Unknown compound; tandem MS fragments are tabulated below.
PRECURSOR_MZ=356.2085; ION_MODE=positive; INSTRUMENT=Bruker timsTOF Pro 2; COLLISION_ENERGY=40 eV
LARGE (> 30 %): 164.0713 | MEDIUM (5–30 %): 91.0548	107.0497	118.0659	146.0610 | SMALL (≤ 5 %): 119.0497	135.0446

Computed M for [M+H]+: 356.2085 - 1.0073 = 355.2012
33 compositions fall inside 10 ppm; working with C19H25N5O2 (+1.1 ppm; RDBE 10).
So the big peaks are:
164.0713 C9H10NO2+, loss of C10H16N4
146.0610 C9H8NO+, loss of C10H18N4O
118.0659 C8H8N+, loss of C11H18N4O2
107.0497 C7H7O+, loss of C12H19N5O
91.0548 C7H7+, loss of C12H19N5O2; benzyl/tropylium
Fragment-to-structure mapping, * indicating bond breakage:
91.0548 *Cc1ccccc1*
So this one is N-(cyclopropylmethyl)-2-{2-[({5H,6H,7H,8H-[1,2,4]triazolo[1,5-a]pyridin-6-yl}amino)methyl]phenoxy}acetamide, C19H25N5O2, with SMILES O=C(COc1ccccc1CNC1CCc2ncnn2C1)NCC1CC1.
